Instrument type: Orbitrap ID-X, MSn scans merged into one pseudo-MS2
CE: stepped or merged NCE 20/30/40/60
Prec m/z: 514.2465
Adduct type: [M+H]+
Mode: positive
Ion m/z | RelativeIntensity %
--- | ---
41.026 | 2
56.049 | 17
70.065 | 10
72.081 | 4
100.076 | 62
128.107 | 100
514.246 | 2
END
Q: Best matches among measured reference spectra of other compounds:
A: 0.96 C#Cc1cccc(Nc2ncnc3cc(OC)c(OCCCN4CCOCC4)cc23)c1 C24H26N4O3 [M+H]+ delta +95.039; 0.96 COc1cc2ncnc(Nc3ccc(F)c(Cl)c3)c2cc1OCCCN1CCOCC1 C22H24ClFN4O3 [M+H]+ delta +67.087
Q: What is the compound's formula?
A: C29H31N5O4
Q: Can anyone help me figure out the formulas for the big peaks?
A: 128.107 C7H14NO+; 100.076 C5H10NO+; 72.081 C4H10N+; 70.065 C4H8N+; 56.049 C3H6N+
Q: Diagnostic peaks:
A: 100.076 = methylene-morpholinium
Q: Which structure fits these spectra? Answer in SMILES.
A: COc1cc2c(Nc3ccc(NC(=O)c4ccccc4)cc3)ncnc2cc1OCCCN1CCOCC1
